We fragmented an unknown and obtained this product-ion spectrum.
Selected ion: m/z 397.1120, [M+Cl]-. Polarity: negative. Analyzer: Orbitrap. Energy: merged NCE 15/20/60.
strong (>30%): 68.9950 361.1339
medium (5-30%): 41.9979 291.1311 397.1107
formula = C14H20F6N2O2
smiles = CC1(C)CC(NC(=O)C(F)(F)F)CC(C)(CNC(=O)C(F)(F)F)C1
name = 2,2,2-trifluoro-N-({1,3,3-trimethyl-5-[(trifluoroacetyl)amino]cyclohexyl}methyl)acetamide
